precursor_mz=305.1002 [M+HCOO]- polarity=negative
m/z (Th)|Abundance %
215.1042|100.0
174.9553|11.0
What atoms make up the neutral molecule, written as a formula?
C11H12N6O2
Peak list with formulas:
215.1042 C10H11N6-
SMILES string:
O=C(O)c1cn(C2CCN(c3cnccn3)C2)nn1
MS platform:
Orbitrap ID-X
Energy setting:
NCE 15/20/60 merged
